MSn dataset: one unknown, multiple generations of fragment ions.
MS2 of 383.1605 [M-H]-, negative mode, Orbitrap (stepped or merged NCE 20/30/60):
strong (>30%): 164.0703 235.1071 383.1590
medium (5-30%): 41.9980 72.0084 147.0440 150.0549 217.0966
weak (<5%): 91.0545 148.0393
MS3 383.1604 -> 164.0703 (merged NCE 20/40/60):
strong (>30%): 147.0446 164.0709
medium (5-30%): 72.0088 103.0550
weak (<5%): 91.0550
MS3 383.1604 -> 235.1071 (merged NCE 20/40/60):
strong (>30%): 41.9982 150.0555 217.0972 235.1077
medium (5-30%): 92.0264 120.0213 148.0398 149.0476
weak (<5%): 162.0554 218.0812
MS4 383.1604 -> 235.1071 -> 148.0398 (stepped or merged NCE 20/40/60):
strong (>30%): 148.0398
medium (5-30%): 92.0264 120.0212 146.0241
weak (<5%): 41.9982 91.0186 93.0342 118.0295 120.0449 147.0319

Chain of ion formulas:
C21H23N2O5- -(C9H8O2)-> C12H15N2O3- -(C4H9NO)-> C8H6NO2-
Q: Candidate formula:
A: C21H24N2O5
Q: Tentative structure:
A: c1cc(C(=O)NCCCC(=O)NC(Cc2ccccc2)C(=O)O)ccc1OC
